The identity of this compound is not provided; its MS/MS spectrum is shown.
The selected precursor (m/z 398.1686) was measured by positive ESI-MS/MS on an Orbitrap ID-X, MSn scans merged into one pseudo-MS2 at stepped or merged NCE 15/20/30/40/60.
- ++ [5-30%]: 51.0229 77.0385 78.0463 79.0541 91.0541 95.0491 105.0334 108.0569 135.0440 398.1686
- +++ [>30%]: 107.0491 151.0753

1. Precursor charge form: [M+H]+
2. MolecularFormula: C19H22F3N3O3
3. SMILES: COc1ccc(CN2CCC(Oc3nccc(C(F)(F)F)n3)CC2)cc1OC
